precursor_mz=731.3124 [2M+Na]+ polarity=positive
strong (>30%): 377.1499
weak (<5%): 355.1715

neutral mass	354.1604
formula	C18H19FN6O
precursor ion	C36H38F2N12NaO2+
fragments	377.1499 C18H19FN6NaO+
instrument	Bruker timsTOF Pro 2
collision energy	40 eV
ccs	258.1
